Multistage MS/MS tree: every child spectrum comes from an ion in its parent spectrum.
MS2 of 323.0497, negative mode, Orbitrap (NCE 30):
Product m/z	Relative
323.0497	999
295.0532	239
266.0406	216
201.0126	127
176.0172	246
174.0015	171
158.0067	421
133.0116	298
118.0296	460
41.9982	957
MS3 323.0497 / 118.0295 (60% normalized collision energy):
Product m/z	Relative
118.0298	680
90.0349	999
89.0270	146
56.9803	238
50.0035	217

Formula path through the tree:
C17H11N2O3S-, minus C10H7NO2S gives C7H4NO-
Question: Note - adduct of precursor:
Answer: [M-H]-
Question: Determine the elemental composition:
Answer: C17H12N2O3S
Question: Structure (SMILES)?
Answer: O=C(NN=Cc1ccc2c(c1)OCO2)c1csc2ccccc12
